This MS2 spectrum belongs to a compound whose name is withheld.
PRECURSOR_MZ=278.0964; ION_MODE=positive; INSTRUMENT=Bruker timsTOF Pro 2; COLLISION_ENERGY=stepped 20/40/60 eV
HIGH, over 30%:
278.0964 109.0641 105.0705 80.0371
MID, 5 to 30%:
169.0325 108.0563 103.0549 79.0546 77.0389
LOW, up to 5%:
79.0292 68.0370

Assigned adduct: [M+H]+. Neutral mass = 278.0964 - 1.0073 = 277.0891 Da.
Formula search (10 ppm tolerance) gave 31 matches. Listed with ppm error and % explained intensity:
C11H9F2N7 +1.3 ppm, 100%
C13H15N3O2S +2.3 ppm, 100%
C8H10F3N7O -2.8 ppm, 100%
Fragment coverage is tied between C13H15N3O2S and C11H9F2N7; the assignment is C13H15N3O2S (+2.3 ppm, RDBE 8).
The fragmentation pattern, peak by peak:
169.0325 C8H9O2S+, loss of C5H7N3
108.0563 C5H6N3+, loss of C8H10O2S
105.0705 C8H9+, loss of C5H7N3O2S
80.0371 C4H4N2+, loss of C9H12NO2S
77.0389 C6H5+, loss of C7H11N3O2S; phenyl
The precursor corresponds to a C13H15N3O2S species with structure CCc1ccccc1S(=O)(=O)N(C)c1cnccn1.
